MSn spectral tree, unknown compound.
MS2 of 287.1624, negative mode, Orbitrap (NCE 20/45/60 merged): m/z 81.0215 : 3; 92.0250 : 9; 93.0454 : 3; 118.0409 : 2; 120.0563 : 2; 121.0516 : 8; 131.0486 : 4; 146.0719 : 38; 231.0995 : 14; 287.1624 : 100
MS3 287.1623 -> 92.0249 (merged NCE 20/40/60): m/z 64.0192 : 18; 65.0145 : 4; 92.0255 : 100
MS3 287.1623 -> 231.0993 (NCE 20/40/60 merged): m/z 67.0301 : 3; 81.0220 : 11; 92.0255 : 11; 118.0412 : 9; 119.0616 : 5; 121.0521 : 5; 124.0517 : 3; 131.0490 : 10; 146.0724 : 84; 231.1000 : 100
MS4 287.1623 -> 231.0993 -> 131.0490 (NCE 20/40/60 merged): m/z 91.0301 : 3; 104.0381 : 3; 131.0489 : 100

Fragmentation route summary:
C14H19N6O- -(C4H8)-> C10H11N6O-
adduct	[M-H]-
formula	C14H20N6O
smiles	CN(C(=O)c1n[nH]nc1-c1ccnn1C)C1CC(C)(C)C1
